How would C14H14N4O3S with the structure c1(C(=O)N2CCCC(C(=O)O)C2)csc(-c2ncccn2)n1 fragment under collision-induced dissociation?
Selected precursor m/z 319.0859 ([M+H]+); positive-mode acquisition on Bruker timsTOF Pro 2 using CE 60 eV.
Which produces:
79.0303 (24), 104.0374 (3), 107.9909 (3), 118.0405 (9), 123.0019 (63), 130.0404 (2), 135.0014 (13), 162.0129 (100), 190.0102 (50)
CCS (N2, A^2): 167.7
